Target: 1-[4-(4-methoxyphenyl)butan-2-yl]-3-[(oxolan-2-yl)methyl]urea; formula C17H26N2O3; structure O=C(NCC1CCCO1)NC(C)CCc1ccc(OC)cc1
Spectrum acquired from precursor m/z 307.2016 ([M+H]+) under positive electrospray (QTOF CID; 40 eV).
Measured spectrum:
**strong (>30%)** 102.092 [C5H12NO+], 85.066 [C5H9O+], 121.066 [C8H9O+]
**medium (5-30%)** 84.082 [C5H10N+]
